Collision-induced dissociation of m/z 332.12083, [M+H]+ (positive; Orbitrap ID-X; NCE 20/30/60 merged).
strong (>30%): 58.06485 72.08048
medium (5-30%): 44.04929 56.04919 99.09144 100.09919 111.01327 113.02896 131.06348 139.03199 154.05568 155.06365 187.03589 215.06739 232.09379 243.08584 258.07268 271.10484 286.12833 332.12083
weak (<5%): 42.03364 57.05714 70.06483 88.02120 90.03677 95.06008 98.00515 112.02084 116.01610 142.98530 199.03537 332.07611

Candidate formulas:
C12H21N5O2S2 (-0.3 ppm), C8H17F3N7O2P (+0.6 ppm), C11H23ClFN3O3S (+0.9 ppm); 31 CHNOPSFCl formulas within 5 ppm
Candidate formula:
C12H21N5O2S2
Major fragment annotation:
271.10484 C11H19N4S2+, 232.09379 C9H18N3S2+, 155.06365 C7H11N2S+, 154.05568 C7H10N2S+, 131.06348 C5H11N2S+, 100.09919 C5H12N2+, 58.06485 C3H8N+, 56.04919 C3H6N+
Annotation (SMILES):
CNC(=C[N+](=O)[O-])NCCSCc1csc(CN(C)C)n1
Title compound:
Axid Ar
